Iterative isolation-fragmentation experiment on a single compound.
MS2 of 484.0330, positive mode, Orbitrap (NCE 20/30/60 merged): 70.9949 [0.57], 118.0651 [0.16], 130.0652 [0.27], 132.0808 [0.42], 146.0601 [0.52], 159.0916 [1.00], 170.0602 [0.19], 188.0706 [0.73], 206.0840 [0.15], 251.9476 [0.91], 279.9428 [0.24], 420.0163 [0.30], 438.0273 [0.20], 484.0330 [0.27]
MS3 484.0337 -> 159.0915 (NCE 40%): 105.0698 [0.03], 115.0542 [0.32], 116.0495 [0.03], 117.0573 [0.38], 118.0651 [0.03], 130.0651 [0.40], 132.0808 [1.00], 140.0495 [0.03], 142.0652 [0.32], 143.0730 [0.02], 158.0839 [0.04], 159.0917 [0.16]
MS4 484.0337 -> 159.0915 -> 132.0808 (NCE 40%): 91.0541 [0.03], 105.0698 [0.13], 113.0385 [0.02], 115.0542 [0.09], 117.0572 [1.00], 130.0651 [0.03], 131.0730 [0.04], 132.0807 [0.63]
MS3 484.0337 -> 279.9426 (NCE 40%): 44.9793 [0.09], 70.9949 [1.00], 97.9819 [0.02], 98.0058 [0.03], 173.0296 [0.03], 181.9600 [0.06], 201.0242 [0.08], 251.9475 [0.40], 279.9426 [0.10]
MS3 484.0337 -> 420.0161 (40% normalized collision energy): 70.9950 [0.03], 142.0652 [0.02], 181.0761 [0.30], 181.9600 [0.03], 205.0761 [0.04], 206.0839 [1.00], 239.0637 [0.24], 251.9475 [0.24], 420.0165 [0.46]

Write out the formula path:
C22H19BrN3O3S+ -(C12H8BrNO3S)-> C10H11N2+ -(CHN)-> C9H10N+
C22H19BrN3O3S+ -(C11H12N2O2)-> C11H7BrNOS+
C22H19BrN3O3S+ -(CH4O3)-> C21H15BrN3S+
adduct: [M+H]+
formula: C22H18BrN3O3S
smiles: O=C(Cc1csc(-c2cccc(Br)c2)n1)NC(Cc1c[nH]c2ccccc12)C(=O)O
